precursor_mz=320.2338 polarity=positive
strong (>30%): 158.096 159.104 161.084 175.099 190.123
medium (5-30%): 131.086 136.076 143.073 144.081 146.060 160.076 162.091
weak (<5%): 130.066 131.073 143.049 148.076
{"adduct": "[M+H]+", "formula": "C18H29N3O2", "smiles": "COc1c(N)ccc2c1CCCC(N1CCN(CCO)CC1)C2", "instrument": "Orbitrap ID-X", "collision_energy": "NCE 60"}
